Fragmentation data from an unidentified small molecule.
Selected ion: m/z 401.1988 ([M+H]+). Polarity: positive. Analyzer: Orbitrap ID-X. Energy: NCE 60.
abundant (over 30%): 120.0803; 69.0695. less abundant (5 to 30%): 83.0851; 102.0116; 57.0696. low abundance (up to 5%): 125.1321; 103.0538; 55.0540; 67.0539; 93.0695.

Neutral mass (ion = [M+H]+): 401.1988 - 1.0073 = 400.1915 Da.
Of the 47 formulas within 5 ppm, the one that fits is C21H28N4O2S (-4.4 ppm, RDBE 10).
Fragments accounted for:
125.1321 C9H17+, loss of C12H12N4O2S
120.0803 C8H10N+, loss of C13H19N3O2S; phenylalanine immonium
103.0538 C8H7+, loss of C13H22N4O2S
102.0116 C2H4N3S+, loss of C19H25NO2
83.0851 C6H11+, loss of C15H18N4O2S
69.0695 C5H9+, loss of C16H20N4O2S
57.0696 C4H9+, loss of C17H20N4O2S; butyl cation
Hit: N-)(2R)-1-oxo-3-phenyl-1-(1,3,4-thiadiazol-2-ylamino)propan-2-yl(-4-propan-2-ylcyclohexane-1-carboxamide, C21H28N4O2S, CC(C)C1CCC(C(=O)NC(Cc2ccccc2)C(=O)Nc2nncs2)CC1
